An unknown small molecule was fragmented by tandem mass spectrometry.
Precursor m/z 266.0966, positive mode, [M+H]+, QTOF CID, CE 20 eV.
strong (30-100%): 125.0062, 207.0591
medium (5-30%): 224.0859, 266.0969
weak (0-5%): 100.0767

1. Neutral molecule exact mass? 265.0885
2. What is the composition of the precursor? C12H16N3O2S+
3. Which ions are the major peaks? 224.0859 C10H14N3OS+; 207.0591 C10H11N2OS+; 100.0767 C5H10NO+
4. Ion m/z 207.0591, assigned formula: C10H11N2OS+
5. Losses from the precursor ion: C2H2O (ketene) to 224.0859
6. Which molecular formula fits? C12H15N3O2S
7. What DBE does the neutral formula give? 7
8. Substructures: amide; thiophene
9. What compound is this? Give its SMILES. CC(=O)NC(C)(C)c1noc(-c2ccc(C)s2)n1
